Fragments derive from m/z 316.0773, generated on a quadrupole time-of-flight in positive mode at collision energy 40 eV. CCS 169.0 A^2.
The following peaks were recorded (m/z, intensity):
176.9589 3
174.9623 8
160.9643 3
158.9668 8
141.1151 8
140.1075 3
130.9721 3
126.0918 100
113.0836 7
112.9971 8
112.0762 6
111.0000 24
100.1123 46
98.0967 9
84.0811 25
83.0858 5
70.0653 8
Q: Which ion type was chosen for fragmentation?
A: [M+H]+
Q: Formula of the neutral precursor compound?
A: C14H18ClNO3S
Q: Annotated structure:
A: CC1CCCN(C(=O)CS(=O)(=O)c2cccc(Cl)c2)C1
